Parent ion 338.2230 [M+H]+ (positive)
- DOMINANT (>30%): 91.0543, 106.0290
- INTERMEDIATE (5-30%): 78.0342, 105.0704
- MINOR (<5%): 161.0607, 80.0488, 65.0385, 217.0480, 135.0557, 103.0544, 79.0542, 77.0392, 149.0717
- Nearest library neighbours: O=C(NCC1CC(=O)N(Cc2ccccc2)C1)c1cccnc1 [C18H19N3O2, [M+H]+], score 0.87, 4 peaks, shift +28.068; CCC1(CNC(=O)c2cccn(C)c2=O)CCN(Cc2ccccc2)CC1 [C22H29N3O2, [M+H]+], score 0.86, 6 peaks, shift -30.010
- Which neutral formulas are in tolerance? C21H27N3O (+0.9 ppm), C18H28FN3O2 (-2.5 ppm), C13H31N5O3S (+2.9 ppm), C16H27F4N3 (+4.8 ppm), C13H28FN5O4 (+9.5 ppm); 18 CHNOPSFCl formulas within 10 ppm
- Neutral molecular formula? C21H27N3O
- Elemental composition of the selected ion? C21H28N3O+
- Major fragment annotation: 161.0607 C8H7N3O+; 106.0290 C6H4NO+; 105.0704 C8H9+; 78.0342 C5H4N+
- What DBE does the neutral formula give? 10
- Proposed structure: CC(C)(CN1CCCN(C(=O)c2ccncc2)CC1)c1ccccc1
- Which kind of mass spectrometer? Bruker timsTOF Pro 2
- CE: 60 eV
- Collision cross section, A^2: 179.0
